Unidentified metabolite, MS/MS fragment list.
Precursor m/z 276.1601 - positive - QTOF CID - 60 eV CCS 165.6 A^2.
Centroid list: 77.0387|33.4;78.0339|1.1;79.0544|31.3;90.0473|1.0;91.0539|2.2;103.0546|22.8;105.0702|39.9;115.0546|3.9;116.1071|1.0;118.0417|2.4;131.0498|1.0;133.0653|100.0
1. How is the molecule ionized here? [M+H]+
2. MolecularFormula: C16H21NO3
3. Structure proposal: CC1CN(C(=O)Cc2ccc3c(c2)CCO3)C(C)CO1
